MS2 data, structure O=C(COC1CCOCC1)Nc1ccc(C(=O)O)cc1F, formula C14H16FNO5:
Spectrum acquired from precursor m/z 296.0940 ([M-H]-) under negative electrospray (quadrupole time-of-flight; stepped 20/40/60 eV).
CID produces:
91.0187 (3)
110.0404 (3)
118.0290 (28)
130.0300 (9)
131.0376 (7)
147.0321 (32)
153.0788 (2)
162.0191 (5)
191.0220 (30)
232.0974 (100)
252.1030 (27)
276.0867 (10)
296.0934 (81)
CCS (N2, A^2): 201.7
